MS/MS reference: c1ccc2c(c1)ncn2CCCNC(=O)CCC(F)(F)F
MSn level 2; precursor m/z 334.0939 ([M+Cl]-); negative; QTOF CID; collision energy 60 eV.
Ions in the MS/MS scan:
strong (>30%): 117.0461
medium (5-30%): 79.0061 141.0456
CCS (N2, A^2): 174.8
